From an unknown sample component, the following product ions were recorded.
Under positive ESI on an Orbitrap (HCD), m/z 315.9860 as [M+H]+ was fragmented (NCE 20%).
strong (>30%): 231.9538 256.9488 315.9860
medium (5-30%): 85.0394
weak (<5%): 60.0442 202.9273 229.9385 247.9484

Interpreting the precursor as [M+H]+ gives M = 315.9860 - 1.0073, i.e. 314.9787 Da.
Elemental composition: C9H10BrN5OS, -0.7 ppm, RDBE 7.
Working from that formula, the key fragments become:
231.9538 C6H7BrN3S+, loss of C3H4N2O
85.0394 C3H5N2O+, loss of C6H6BrN3S
Structure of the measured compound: 5-bromo-N-[(5-methyl-1,3,4-oxadiazol-2-yl)methyl]-2-(methylsulfanyl)pyrimidin-4-amine, C9H10BrN5OS, CSc1ncc(Br)c(NCc2nnc(C)o2)n1.
